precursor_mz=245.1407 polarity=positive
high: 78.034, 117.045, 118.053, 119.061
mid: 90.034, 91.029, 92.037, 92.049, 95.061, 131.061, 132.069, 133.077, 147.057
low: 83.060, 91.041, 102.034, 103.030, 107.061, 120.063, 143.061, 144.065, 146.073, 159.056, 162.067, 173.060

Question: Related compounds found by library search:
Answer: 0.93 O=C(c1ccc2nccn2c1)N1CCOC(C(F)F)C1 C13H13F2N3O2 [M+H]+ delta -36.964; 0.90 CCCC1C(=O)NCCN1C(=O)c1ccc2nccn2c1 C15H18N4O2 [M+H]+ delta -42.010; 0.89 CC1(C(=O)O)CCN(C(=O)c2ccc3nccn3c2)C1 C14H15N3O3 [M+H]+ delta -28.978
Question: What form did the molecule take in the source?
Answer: [M+H]+
Question: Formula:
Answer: C13H16N4O
Question: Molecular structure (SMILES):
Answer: CC1CNCCN1C(=O)c1ccc2nccn2c1
Question: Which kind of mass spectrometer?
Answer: Bruker timsTOF Pro 2
Question: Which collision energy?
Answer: 60 eV
